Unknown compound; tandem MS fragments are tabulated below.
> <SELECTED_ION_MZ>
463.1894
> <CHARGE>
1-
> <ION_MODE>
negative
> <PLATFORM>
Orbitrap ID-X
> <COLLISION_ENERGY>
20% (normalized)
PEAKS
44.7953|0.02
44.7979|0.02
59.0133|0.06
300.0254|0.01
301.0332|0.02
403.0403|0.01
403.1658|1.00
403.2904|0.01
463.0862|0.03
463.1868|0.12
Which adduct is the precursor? [M-H]-
Calc. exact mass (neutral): 464.1966
Can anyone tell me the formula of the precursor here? C25H32ClO6-
Product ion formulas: 59.0133 C2H3O2-
Mass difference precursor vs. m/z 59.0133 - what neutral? C23H29ClO4
What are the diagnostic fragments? 59.0133 = acetate or sugar cross-ring ion
Determine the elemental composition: C25H33ClO6
Degree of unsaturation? 9
Compound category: Organic oxygen compounds > Organooxygen compounds > Carbonyl compounds
Which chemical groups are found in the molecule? ester; ketone; aldehyde; phenol; benzene ring; aryl chloride
Proposed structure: CC(=O)OC(CC1(C)C(C)CCC(=O)C1C)C(C)=CCc1c(O)c(Cl)c(C)c(C=O)c1O
Source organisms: Neonectria coccinea, Nectria selenosporii
